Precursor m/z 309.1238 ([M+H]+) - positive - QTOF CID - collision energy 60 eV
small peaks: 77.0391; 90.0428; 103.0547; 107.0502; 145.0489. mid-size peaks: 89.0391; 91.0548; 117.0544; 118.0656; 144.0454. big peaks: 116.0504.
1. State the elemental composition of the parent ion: C18H17N2O3+
2. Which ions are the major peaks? 144.0454 C9H6NO+, 116.0504 C8H6N+, 89.0391 C7H5+
3. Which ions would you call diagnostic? 91.0548 = benzyl/tropylium, 77.0391 = phenyl
4. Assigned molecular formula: C18H16N2O3
5. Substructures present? carboxylic acid, amide, benzene ring, indole
6. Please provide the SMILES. O=C(O)CCc1ccc(NC(=O)c2ccc3cc[nH]c3c2)cc1
